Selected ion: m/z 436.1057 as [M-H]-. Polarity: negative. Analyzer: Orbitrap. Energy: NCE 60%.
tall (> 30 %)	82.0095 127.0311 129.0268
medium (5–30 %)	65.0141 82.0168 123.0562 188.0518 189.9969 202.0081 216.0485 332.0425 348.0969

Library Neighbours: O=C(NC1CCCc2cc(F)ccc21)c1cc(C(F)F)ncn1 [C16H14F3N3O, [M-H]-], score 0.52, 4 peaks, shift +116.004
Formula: C19H18F3N5O2S
Name: Elenbecestat
Smiles: CC1OCC2(c3cc(NC(=O)c4cnc(C(F)F)cn4)ccc3F)N=C(N)SCC12
